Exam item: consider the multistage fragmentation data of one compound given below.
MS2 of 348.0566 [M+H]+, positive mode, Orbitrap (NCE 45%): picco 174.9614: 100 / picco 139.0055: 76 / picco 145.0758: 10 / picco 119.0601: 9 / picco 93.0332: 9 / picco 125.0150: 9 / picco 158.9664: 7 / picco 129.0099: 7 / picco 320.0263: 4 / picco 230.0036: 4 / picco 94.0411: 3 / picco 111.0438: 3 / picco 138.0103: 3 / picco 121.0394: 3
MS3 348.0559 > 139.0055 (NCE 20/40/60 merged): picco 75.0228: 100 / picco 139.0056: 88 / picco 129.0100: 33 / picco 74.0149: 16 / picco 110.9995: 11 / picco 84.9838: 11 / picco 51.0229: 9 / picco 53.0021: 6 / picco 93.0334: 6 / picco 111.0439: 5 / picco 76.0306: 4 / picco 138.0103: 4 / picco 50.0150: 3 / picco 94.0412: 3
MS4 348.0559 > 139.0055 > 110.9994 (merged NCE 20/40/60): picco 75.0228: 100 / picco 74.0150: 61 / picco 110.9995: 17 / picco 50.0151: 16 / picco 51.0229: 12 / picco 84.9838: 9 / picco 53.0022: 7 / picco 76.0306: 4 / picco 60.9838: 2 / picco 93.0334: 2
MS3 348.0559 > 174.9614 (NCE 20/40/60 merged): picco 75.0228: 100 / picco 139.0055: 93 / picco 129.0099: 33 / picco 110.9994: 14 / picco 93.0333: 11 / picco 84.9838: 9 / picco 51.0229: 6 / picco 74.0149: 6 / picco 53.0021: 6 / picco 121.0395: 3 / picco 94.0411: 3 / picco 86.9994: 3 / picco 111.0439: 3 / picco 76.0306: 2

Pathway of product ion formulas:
C16H15ClN3O2S+ -(C10H11N3)-> C6H4ClO2S+
Which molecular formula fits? C16H14ClN3O2S
What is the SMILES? O=S(=O)(c1ccccc1Cl)N1CC(n2cnc3ccccc32)C1
